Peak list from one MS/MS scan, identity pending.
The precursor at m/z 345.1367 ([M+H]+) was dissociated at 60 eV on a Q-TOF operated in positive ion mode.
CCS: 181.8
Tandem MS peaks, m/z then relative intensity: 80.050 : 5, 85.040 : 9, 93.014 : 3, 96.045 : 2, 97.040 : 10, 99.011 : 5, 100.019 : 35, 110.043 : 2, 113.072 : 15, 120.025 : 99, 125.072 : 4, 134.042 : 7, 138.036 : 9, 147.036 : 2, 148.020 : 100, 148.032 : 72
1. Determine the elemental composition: C17H17FN4O3
2. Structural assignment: CCn1cc(OC2COCC2NC(=O)c2ccc(F)c(C#N)c2)cn1
